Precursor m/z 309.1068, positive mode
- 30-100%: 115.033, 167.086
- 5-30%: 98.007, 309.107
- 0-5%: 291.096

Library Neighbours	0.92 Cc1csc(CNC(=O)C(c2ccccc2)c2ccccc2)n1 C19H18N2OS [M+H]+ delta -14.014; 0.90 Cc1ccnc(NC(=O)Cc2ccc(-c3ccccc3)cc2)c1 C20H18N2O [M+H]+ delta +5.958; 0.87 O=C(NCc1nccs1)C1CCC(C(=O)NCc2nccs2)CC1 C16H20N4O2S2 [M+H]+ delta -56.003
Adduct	[M+H]+
Candidate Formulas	C10H18ClFN6S (+2.9 ppm), C18H16N2OS (+3.9 ppm), C12H16ClF3N4 (-6.6 ppm); 54 CHNOPSFCl formulas within 10 ppm
Formula	C18H16N2OS
Fragments	167.086 C13H11+; 115.033 C4H7N2S+; 98.007 C4H4NS+
Rdbe	12
Smiles	O=C(NCc1nccs1)C(c1ccccc1)c1ccccc1
Instrument	Bruker timsTOF Pro 2
Collision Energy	20 eV
Ccs	174.8
